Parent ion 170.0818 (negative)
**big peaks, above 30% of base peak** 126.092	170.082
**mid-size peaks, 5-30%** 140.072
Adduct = [M-H]-
Formula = C8H13NO3
Groups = carboxylic acid, lactam
Smiles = CC(C)N1CC(C(=O)O)CC1=O
Instrument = Orbitrap ID-X
Collision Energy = NCE 30
